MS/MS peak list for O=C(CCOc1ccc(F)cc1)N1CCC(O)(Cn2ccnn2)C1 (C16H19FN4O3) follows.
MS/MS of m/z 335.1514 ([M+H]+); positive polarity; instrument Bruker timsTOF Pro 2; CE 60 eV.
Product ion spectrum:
medium, 5-30%	70.040, 75.023, 77.039, 82.065, 100.076, 125.040
strong, above 30% of base peak	95.029, 97.045
